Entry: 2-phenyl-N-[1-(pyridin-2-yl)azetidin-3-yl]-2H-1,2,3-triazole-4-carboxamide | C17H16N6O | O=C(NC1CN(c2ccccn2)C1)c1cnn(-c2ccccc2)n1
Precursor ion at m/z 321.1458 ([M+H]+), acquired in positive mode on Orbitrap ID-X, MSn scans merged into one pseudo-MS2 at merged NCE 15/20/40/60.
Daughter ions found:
78.0337:3[C5H4N+] 95.0601:2[C5H7N2+] 96.0442:11 106.0649:2[C7H8N+] 107.0601:24[C6H7N2+] 116.0493:3[C8H6N+] 132.0680:3[C8H8N2+] 133.0757:42[C8H9N2+] 134.0599:3 171.0665:2[C9H7N4+] 172.0505:11[C9H6N3O+] 176.0819:2[C9H10N3O+] 303.1351:4[C17H15N6+] 321.1454:100[C17H17N6O+]
